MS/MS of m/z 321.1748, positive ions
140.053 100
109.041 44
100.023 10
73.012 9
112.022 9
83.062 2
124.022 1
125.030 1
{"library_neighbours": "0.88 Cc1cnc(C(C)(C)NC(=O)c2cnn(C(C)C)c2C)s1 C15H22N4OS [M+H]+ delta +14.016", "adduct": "[M+H]+", "formula": "C16H24N4OS", "fragments": "140.053 C7H10NS+, 109.041 C5H5N2O+, 100.023 C4H6NS+", "name": "1-tert-butyl-5-methyl-N-[2-(4-methyl-1,3-thiazol-2-yl)propan-2-yl]-1H-pyrazole-3-carboxamide", "smiles": "Cc1csc(C(C)(C)NC(=O)c2cc(C)n(C(C)(C)C)n2)n1", "instrument": "Bruker timsTOF Pro 2", "collision_energy": "60 eV", "ccs": "181.5"}
